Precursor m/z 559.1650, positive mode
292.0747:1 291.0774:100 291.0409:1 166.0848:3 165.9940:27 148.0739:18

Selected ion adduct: [2M+Na]+
Write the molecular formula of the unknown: C12H16N2O3S
What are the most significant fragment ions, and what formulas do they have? 291.0774 C12H16N2NaO3S+; 166.0848 C7H13NNaO2+; 148.0739 C7H11NNaO+
Substructures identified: carboxylic acid; amide; piperidine; thiazole
Report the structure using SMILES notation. O=C(O)CC1CCCCN1C(=O)Cc1cscn1
Which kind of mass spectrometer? Bruker timsTOF Pro 2
Which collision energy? 40 eV
Collision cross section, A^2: 219.0
